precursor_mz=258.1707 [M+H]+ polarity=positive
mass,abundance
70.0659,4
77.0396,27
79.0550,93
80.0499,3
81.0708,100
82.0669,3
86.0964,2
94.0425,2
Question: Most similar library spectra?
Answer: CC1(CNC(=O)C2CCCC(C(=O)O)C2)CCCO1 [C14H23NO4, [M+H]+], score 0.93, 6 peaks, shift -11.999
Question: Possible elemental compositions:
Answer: C14H19N5 (-2.4 ppm), C13H23NO4 (+2.8 ppm), C11H20FN5O (-6.9 ppm), C14H24FNS (+8.1 ppm); 5 CHNOPSFCl formulas within 10 ppm
Question: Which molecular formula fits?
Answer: C13H23NO4
Question: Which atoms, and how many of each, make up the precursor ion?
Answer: C13H24NO4+
Question: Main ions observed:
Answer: 81.0708 C6H9+, 79.0550 C6H7+, 77.0396 C6H5+
Question: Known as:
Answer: 1-[4-(5-ethyloxolane-2-carbonyl)morpholin-2-yl]ethan-1-ol
Question: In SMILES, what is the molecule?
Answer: CCC1CCC(C(=O)N2CCOC(C(C)O)C2)O1
Question: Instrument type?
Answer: Bruker timsTOF Pro 2
Question: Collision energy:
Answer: 60 eV
Question: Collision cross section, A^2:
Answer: 158.7
